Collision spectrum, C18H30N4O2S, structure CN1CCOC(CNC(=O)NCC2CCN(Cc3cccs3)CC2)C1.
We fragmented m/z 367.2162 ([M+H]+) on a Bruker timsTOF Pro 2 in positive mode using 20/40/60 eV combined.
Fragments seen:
- 97.011 96
- 112.076 9
- 114.092 4
- 131.119 15
- 157.098 32
- 211.127 6
- 237.107 100
- 367.217 52
